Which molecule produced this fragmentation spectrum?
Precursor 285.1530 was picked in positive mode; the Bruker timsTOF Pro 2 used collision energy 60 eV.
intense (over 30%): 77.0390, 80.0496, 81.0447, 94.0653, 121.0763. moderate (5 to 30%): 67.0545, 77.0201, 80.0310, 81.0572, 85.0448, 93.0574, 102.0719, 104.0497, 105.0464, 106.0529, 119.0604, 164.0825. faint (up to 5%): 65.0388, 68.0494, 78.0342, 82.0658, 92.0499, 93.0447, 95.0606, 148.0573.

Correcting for [M+H]+, the parent compound comes out at 285.1530 - 1.0073 = 284.1457 Da.
20 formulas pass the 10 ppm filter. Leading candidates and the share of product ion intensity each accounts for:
C13H18F2N4O +3.0 ppm, 100%
C13H21FN4S -4.8 ppm, 93%
C16H17FN4 +7.0 ppm, 93%
C12H20N4O4 -9.6 ppm, 93%
Annotation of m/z 77.0201 as C3H3F2+ requires C13H18F2N4O; C16H17FN4 cannot supply it.
The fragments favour C13H18F2N4O (+3.0 ppm; RDBE 6).
Given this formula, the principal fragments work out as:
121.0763 C7H9N2+, loss of C6H10F2N2O
106.0529 C6H6N2+, loss of C7H13F2N2O
104.0497 C7H6N+, loss of C6H13F2N3O
94.0653 C6H8N+, loss of C7H11F2N3O
85.0448 C5H6F+, loss of C8H13FN4O
81.0447 C4H5N2+, loss of C9H14F2N2O
80.0496 C5H6N+, loss of C8H13F2N3O
80.0310 C2H4F2N+, loss of C11H15N3O
77.0201 C3H3F2+, loss of C10H16N4O
Substructure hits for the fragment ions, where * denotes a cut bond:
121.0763 *C1CCc2[nH]ncc2C1
106.0529 *CCc1[nH]ncc1C*
77.0201 *CC(*)C(F)F
All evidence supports C13H18F2N4O with the connectivity O=C(NC1CCc2[nH]ncc2C1)N1CCCC1C(F)F.
